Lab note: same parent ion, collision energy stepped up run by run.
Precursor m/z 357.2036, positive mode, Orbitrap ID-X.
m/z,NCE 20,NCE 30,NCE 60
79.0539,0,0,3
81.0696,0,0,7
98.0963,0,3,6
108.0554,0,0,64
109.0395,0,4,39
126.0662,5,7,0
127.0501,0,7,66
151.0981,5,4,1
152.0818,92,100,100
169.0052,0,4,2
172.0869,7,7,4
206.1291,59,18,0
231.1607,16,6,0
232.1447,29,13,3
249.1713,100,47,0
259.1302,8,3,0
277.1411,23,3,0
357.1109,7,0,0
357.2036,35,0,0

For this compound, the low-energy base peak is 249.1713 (C13H21N4O+) and the high-energy base peak is 152.0818 (C7H10N3O+).
Adduct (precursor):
[M+H]+
Give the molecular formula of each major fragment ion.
277.1411 C12H17N6O2+; 249.1713 C13H21N4O+; 232.1447 C13H18N3O+; 231.1607 C13H19N4+; 206.1291 C11H16N3O+; 152.0818 C7H10N3O+; 109.0395 C5H5N2O+; 108.0554 C5H6N3+
Neutral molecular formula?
C18H24N6O2
What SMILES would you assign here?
Cc1cn[nH]c1C(=O)N1CCN(C(=O)c2[nH]ncc2C)C2CCCCC21
